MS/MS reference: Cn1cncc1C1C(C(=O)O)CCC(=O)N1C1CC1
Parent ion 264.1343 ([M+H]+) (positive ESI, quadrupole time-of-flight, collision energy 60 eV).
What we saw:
83.0609 [100] <C4H7N2+> | 82.0296 [32] <C4H4NO+> | 96.0815 [6] <C6H10N+> | 82.0651 [5] <C5H8N+> | 80.0497 [4] <C5H6N+> | 125.0717 [4] <C6H9N2O+> | 81.0579 [4] <C5H7N+> | 107.0603 [3] <C6H7N2+> | 92.0503 [3] <C6H6N+>
